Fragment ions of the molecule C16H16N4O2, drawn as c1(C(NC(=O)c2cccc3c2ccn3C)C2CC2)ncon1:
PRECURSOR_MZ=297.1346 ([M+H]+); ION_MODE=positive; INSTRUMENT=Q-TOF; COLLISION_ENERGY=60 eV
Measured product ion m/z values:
high (30-100%):
130.0654 103.0548 77.0391
mid (5-30%):
128.0499 158.0603 102.0471
low (0-5%):
129.0573 117.0581 78.0341 101.0390
